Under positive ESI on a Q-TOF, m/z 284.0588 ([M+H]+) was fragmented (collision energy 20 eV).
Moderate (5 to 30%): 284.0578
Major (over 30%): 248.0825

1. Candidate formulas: C6H12F3NO8 (+0.1 ppm), C10H7F2N5O3 (-0.6 ppm), C15H10ClN3O (+1.0 ppm); 40 CHNOPSFCl formulas within 10 ppm
2. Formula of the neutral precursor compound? C15H10ClN3O
3. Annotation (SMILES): ClC(=Cc1cccnc1)c1nc2ccccc2c(=O)[nH]1
